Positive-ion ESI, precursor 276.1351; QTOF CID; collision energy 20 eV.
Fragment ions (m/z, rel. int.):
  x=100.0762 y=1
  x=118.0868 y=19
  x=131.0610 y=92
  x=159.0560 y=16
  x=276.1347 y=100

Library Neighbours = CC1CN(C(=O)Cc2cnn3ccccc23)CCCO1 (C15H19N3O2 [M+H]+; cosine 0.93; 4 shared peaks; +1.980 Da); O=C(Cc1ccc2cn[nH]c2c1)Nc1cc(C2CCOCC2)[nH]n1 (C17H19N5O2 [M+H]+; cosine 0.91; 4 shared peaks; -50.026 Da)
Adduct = [M+H]+
Formula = C14H17N3O3
Fragments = 159.0560 C9H7N2O+, 131.0610 C8H7N2+, 118.0868 C5H12NO2+
Smiles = O=C(Cc1cnn2ccccc12)N1CCOC(CO)C1
